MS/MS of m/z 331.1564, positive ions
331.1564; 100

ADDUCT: [M+H]+
NEUTRAL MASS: 330.1492
CANDIDATE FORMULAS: C17H19FN4O2 (-0.2 ppm), C13H24F2O7 (+0.3 ppm), C18H23N2O2P (-1.8 ppm), C13H28Cl2N2O3 (+4.3 ppm), C10H16F2N10O (+4.4 ppm); 26 CHNOPSFCl formulas within 5 ppm
FORMULA: C17H19FN4O2
PRECURSOR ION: C17H20FN4O2+
INSTRUMENT: Orbitrap ID-X
COLLISION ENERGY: NCE 20%
